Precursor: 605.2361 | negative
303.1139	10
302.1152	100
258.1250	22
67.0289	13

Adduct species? [2M-H]-. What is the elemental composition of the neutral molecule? C15H17N3O4. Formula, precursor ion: C30H33N6O8-. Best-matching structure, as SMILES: Cc1ccoc1C(=O)N1CCCC(n2cc(C(=O)O)cn2)C1. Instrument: Bruker timsTOF Pro 2. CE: 40 eV. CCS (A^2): 247.9.
